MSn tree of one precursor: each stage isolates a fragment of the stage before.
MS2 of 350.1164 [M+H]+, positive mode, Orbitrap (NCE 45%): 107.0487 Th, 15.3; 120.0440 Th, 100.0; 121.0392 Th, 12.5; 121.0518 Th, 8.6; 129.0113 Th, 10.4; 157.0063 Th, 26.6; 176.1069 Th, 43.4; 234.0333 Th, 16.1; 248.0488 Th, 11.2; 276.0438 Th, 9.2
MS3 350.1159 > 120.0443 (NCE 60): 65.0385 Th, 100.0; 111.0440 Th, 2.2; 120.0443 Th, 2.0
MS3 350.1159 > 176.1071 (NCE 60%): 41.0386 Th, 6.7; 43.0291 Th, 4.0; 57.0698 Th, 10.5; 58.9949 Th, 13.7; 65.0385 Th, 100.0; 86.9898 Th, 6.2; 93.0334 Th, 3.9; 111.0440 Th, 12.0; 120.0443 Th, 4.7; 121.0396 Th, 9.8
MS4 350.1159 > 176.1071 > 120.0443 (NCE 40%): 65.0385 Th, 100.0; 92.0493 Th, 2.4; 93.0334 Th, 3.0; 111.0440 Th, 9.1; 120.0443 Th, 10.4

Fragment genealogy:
C16H20N3O4S+ -(C9H14N2O3S)-> C7H6NO+
C16H20N3O4S+ -(C5H6N2O3S)-> C11H14NO+ -(C4H8)-> C7H6NO+
1. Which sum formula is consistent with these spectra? C16H19N3O4S
2. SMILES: CCCCOc1ccc(C=NNC2=NC(=O)C(CC(=O)O)S2)cc1
